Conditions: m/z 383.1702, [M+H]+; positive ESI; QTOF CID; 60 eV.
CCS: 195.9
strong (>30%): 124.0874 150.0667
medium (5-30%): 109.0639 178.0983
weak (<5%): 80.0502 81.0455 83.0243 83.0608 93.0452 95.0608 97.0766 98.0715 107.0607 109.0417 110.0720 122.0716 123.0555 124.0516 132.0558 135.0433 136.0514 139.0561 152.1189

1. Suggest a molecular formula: C18H21F3N4O2
2. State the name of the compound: 3-(3-cyclobutyl-1-methyl-1H-pyrazol-5-yl)-1-[2,2-difluoro-1-(3-fluoro-4-methoxyphenyl)ethyl]urea
3. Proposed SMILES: COc1ccc(C(NC(=O)Nc2cc(C3CCC3)nn2C)C(F)F)cc1F
